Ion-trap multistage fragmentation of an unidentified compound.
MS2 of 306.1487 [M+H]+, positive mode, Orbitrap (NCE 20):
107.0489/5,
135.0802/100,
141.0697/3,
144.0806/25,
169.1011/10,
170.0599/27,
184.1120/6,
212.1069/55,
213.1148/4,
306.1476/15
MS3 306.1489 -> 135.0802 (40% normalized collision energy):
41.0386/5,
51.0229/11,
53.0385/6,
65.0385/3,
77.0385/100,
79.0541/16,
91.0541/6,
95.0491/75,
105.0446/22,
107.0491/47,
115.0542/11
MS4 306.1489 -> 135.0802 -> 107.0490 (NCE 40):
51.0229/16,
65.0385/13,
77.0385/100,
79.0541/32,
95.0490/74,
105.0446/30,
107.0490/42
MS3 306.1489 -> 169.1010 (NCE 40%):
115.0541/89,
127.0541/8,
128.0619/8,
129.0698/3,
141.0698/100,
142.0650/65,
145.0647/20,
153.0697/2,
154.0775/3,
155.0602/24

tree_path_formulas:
C20H20NO2+ -(C11H9NO)-> C9H11O+ -(C2H4)-> C7H7O+
Formula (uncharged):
C20H19NO2
Suggested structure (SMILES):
CCC(Oc1ccccc1)C(=O)Nc1cccc2ccccc12
